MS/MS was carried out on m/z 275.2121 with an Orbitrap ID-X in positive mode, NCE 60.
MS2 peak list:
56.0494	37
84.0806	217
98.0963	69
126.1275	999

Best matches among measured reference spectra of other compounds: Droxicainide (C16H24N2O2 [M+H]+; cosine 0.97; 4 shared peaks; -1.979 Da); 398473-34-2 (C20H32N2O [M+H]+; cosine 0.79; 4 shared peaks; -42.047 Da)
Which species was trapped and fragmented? [M+H]+
Formulas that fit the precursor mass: C17H26N2O (+1.1 ppm), C14H27FN2O2 (-3.0 ppm), C15H31O2P (-4.9 ppm)
What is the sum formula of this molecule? C17H26N2O
Can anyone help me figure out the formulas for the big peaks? 126.1275 C8H16N+, 98.0963 C6H12N+, 84.0806 C5H10N+, 56.0494 C3H6N+
Which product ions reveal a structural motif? 84.0806 = tetrahydropyridinium (piperidine type)
Proper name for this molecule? Ropivacaine
SMILES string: CCCN1CCCCC1C(=O)Nc1c(C)cccc1C
